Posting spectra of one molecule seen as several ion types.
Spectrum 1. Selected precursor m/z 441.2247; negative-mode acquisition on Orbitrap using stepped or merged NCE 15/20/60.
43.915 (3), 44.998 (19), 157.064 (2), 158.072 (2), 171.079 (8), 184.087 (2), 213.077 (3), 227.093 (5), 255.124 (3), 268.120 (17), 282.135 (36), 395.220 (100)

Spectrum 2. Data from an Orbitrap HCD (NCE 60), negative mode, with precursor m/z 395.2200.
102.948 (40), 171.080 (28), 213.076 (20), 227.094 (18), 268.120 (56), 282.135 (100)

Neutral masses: 396.2265 from 441.2247 as [M+HCOO]-; 396.2273 from 395.2200 as [M-H]-.
1. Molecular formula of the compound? C21H28N6O2
2. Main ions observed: from the [M-H]- precursor, 282.135 C15H16N5O-, 268.120 C14H14N5O-, 227.094 C12H11N4O-, 171.080 C10H9N3-
3. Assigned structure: C(=O)(CN1CCN(C(=O)c2ccc3c(NC)ncnc3c2)CC1)N1CCCCC1
